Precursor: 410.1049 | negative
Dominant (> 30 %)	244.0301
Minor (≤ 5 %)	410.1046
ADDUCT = [M-H]-
FORMULA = C19H23Cl2N3O3
PRECURSOR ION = C19H22Cl2N3O3-
FRAGMENTS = 244.0301 C11H12Cl2NO-
RDBE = 9
SMILES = O=C(NC1CCN(C2CC2)C1=O)C(c1cc(Cl)cc(Cl)c1)N1CCOCC1
NAME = N-(1-cyclopropyl-2-oxopyrrolidin-3-yl)-2-(3,5-dichlorophenyl)-2-(morpholin-4-yl)acetamide
INSTRUMENT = Bruker timsTOF Pro 2
COLLISION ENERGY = 20 eV
CCS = 200.2
